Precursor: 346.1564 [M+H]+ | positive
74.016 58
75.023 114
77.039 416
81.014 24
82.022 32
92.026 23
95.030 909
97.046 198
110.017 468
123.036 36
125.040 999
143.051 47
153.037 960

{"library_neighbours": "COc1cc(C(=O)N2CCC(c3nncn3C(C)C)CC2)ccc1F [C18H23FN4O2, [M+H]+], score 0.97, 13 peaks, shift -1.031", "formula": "C18H20FN3O3", "fragments": "125.040 C7H6FO+, 97.046 C6H6F+, 95.030 C6H4F+, 82.022 C5H3F+, 75.023 C6H3+", "rdbe": "10", "groups": "amide, methoxy, benzene ring, pyrrolidine, aryl fluoride", "smiles": "COc1cc(C(=O)N2CC3CCCC3(c3nnc(C)o3)C2)ccc1F", "instrument": "Bruker timsTOF Pro 2", "collision_energy": "60 eV", "ccs": "180.5"}
